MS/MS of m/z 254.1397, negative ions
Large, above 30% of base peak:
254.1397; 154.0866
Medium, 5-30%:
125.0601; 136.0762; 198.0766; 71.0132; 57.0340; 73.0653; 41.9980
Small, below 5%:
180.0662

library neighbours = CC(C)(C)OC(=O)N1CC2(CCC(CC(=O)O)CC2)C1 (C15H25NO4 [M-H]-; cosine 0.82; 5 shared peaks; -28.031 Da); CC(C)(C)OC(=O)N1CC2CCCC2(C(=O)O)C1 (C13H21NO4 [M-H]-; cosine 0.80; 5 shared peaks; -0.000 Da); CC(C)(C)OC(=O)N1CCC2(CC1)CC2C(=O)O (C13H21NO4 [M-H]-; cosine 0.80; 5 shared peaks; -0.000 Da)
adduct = [M-H]-
candidate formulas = C13H21NO4 (-0.3 ppm), C11H23F2NOS (+0.5 ppm), C8H22ClN5O2 (+3.0 ppm); 5 CHNOPSFCl formulas within 5 ppm
formula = C13H21NO4
rdbe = 4
smiles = C(C)(C)(C)OC(=O)N1CC(C2CC(C(=O)O)C2)C1
instrument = Orbitrap ID-X
collision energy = NCE 20/45/60 merged
